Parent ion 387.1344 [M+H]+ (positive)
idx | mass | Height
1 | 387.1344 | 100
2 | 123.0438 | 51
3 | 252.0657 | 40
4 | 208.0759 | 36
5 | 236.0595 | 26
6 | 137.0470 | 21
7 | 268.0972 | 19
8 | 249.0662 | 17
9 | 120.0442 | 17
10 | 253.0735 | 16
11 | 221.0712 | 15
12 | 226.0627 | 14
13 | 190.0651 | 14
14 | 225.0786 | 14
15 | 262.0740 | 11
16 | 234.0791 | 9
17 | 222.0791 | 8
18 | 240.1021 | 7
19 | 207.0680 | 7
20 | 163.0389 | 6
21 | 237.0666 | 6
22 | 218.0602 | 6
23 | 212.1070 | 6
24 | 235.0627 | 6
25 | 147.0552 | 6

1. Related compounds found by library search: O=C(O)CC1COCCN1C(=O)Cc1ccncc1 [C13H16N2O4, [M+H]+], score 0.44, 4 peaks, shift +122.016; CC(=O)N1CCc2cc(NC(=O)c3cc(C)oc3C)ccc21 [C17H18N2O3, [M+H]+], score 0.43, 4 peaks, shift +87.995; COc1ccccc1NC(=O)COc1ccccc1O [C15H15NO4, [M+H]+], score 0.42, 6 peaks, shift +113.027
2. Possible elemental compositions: C16H32ClO2PS2 (+0.4 ppm), C23H18N2O4 (+1.2 ppm), C13H16F2N8O4 (+2.2 ppm), C10H24Cl2N10S (-3.1 ppm), C14H25Cl2FN4O3 (-4.3 ppm); 70 CHNOPSFCl formulas within 5 ppm
3. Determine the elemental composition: C23H18N2O4
4. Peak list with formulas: 262.0740 C16H10N2O2+; 249.0662 C15H9N2O2+; 237.0666 C14H9N2O2+; 235.0627 C15H9NO2+; 234.0791 C15H10N2O+; 222.0791 C14H10N2O+; 221.0712 C14H9N2O+; 147.0552 C8H7N2O+
5. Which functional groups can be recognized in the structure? phenol; methoxy; benzene ring; pyrimidine
6. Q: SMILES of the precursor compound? c1(-n2c(C=Cc3ccc(O)c(O)c3)nc3ccccc3c2=O)ccccc1OC
7. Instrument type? Orbitrap ID-X
8. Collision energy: stepped or merged NCE 20/45/60
